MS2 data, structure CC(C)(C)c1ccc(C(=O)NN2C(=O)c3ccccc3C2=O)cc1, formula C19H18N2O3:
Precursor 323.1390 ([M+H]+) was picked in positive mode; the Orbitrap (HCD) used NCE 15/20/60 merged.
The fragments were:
strong, > 30 % at m/z 161.0960 [C11H13O+].
medium, 5–30 % at m/z 146.0724 [C10H10O+] 105.0696 91.0540 [C7H7+].
weak, ≤ 5 % at m/z 118.0775 [C9H10+].
